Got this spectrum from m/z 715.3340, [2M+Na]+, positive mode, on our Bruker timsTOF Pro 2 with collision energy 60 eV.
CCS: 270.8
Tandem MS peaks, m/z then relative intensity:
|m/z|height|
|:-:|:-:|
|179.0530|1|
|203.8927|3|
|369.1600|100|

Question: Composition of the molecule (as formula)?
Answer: C19H26N2O2S
Question: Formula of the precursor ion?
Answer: C38H52N4NaO4S2+
Question: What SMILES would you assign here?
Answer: CCCSc1ccc(C(=O)N2CCC(N3CCCC3=O)CC2)cc1
